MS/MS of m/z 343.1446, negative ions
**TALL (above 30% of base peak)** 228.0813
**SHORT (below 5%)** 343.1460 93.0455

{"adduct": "[M-H]-", "neutral_mass": "344.1518", "formula": "C14H24N4O4S", "fragments": "228.0813 C9H14N3O2S-", "groups": "alcohol, sulfonamide, urea, pyridine", "name": "1-[5-(tert-butylsulfamoyl)pyridin-2-yl]-3-[(2R)-1-hydroxybutan-2-yl]urea", "smiles": "OCC(CC)NC(=O)Nc1ccc(S(=O)(=O)NC(C)(C)C)cn1", "instrument": "Orbitrap ID-X", "collision_energy": "20% (normalized)"}
